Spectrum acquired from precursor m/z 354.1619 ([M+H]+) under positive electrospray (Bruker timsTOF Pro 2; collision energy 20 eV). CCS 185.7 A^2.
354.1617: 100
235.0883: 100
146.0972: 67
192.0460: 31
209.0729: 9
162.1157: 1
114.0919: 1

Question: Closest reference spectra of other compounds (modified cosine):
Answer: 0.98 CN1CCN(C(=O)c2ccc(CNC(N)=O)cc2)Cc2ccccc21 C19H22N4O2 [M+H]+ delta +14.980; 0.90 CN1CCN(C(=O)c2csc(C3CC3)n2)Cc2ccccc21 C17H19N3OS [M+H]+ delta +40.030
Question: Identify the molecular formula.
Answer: C20H20FN3O2
Question: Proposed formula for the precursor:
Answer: C20H21FN3O2+
Question: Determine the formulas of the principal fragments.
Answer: 235.0883 C12H12FN2O2+; 209.0729 C10H10FN2O2+; 192.0460 C10H7FNO2+
Question: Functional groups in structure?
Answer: amide; lactam; aniline nitrogen; benzene ring; aryl fluoride
Question: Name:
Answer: 7-fluoro-6-(1-methyl-2,3,4,5-tetrahydro-1H-1,4-benzodiazepine-4-carbonyl)-1,2,3,4-tetrahydroquinolin-2-one
Question: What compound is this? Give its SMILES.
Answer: CN1CCN(C(=O)c2cc3c(cc2F)NC(=O)CC3)Cc2ccccc21
